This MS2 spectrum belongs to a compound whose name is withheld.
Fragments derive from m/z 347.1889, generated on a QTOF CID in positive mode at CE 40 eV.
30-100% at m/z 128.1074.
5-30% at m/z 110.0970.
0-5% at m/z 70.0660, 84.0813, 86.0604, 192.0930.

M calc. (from [M+H]+): 347.1889 - 1.0073 = 346.1816 Da
42 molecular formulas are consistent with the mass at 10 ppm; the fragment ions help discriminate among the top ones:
C10H22N10O4 -2.7 ppm, 100%
C18H23FN4O2 +3.2 ppm, 100%
C21H22N4O +6.5 ppm, 100%
Product-ion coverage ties C18H23FN4O2 with C10H22N10O4; formula assigned as C18H23FN4O2 (+3.2 ppm, RDBE 9).
Peak-by-peak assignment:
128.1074 C7H14NO+, loss of C11H10FN3O
110.0970 C7H12N+, loss of C11H12FN3O2
Substructure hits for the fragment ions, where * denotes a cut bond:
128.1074 *CN1CC(C)OC(C)C1
With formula C18H23FN4O2, the structure that explains the spectrum is Cc1cc(NC(=O)CN2CC(C)OC(C)C2)n(-c2ccc(F)cc2)n1.
